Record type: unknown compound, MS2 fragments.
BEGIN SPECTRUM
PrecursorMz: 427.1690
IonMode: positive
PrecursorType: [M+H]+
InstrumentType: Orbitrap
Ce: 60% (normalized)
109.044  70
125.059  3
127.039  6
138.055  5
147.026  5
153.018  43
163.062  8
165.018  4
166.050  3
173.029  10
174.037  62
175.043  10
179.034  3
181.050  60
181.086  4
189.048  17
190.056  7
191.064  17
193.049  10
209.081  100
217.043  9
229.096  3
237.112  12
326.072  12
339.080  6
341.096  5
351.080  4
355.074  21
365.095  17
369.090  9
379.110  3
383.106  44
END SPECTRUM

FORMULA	C23H26N2O4S
GROUPS	amide, benzene ring, pyridine, thiophene
SMILES	c1cscc1-c1cncc(CNC(=O)c2cc(OCC)c(OCC)c(OCC)c2)c1
